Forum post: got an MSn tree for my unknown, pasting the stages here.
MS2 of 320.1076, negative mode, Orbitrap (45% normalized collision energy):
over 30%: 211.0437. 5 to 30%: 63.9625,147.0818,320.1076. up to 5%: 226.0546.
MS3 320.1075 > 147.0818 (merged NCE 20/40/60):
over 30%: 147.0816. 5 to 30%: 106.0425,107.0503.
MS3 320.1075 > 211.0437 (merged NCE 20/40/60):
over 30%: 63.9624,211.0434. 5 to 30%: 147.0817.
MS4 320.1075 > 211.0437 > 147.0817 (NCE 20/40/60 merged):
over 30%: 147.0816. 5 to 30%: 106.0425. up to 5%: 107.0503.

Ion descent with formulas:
C15H18N3O3S- -(C5H7N3O2S)-> C10H11O-
C15H18N3O3S- -(C5H7N3)-> C10H11O3S- -(O2S)-> C10H11O-
adduct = [M-H]-
formula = C15H19N3O3S
smiles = O=S(=O)(Nc1c(C)n[nH]c1C)c1ccc2c(c1)CC(C)(C)O2
